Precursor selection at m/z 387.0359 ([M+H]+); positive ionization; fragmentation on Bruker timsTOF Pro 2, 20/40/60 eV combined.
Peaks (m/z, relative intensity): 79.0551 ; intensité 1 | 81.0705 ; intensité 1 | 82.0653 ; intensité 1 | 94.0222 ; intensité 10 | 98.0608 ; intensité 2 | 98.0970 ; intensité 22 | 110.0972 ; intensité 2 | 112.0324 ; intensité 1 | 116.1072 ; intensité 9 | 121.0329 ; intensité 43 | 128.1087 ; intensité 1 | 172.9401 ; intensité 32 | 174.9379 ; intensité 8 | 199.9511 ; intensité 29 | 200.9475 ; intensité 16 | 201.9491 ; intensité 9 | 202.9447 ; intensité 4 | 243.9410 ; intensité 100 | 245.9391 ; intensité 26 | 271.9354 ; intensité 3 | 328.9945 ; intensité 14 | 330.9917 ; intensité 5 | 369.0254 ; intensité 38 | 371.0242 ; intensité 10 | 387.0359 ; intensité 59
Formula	C15H16BrFN2O4
Rdbe	8
Groups	amide; benzene ring; morpholine; aryl fluoride; aryl bromide
Smiles	N1(C(=O)Cn2c(=O)oc3cc(Br)c(F)cc32)CC(C)OC(C)C1
